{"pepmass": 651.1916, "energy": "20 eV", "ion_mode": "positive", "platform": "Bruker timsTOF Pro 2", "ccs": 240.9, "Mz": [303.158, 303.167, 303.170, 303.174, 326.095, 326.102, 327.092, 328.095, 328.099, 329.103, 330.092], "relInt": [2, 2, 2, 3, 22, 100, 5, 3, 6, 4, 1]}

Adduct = [2M+H]+
Formula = C14H19N3O2S2
Rdbe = 7
